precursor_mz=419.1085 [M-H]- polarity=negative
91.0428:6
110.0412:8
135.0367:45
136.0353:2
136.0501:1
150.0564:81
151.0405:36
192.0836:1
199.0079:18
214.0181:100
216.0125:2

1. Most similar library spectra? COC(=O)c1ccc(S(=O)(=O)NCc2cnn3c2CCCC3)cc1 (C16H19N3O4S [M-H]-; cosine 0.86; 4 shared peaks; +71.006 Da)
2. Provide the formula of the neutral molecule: C20H21FN2O5S
3. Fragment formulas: 214.0181 C8H8NO4S-, 110.0412 C6H5FN-, 91.0428 C6H5N-
4. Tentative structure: O=S(=O)(c1ccc(C(=O)OC)cc1)N1CCC(C(=O)Nc2ccc(F)cc2)CC1
5. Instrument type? Bruker timsTOF Pro 2
6. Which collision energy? 40 eV
7. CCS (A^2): 190.3
